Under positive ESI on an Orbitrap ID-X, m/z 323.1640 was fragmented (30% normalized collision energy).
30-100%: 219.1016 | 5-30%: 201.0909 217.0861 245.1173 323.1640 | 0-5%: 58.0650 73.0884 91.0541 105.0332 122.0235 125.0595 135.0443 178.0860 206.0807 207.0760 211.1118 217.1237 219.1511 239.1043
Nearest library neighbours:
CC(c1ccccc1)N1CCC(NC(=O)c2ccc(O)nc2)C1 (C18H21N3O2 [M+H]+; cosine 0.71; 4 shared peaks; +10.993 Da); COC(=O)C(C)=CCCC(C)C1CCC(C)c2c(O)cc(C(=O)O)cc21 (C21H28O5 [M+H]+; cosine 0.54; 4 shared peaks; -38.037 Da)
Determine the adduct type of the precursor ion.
[M+H]+
Provide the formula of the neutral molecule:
C21H22O3
PRECURSOR_FORMULA:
C21H23O3+
Fragment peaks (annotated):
245.1173 C15H17O3+, 219.1016 C13H15O3+, 217.0861 C13H13O3+, 201.0909 C13H13O2+
What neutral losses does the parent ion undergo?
C6H6 (benzene) to 245.1173
Enter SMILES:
O=C1CCCC2=C1C(CCc1ccccc1)C1=C(CCCC1=O)O2
